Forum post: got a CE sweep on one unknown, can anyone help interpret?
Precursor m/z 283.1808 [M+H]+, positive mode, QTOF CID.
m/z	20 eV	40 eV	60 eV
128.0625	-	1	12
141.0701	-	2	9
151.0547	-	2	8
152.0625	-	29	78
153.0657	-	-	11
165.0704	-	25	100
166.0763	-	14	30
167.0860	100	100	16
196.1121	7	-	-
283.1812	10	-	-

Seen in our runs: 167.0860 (C13H11+) tops the low-energy scan, 165.0704 (C13H9+) tops the high-energy scan.
Fragments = 167.0860 C13H11+; 165.0704 C13H9+; 152.0625 C12H8+
Formula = C18H22N2O
Smiles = CC(C)NC(=O)CNCc1cccc(-c2ccccc2)c1
